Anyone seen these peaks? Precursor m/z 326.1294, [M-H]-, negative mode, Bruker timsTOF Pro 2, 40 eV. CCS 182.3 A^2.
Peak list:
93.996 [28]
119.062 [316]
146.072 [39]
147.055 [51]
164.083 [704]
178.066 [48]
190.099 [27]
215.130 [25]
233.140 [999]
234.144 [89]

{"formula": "C13H21N5O3S", "smiles": "O=S(=O)(NC)N1CCN(C(=O)C2CCc3cn[nH]c3C2)CC1", "name": "N-methyl-4-(4,5,6,7-tetrahydro-1H-indazole-6-carbonyl)piperazine-1-sulfonamide"}
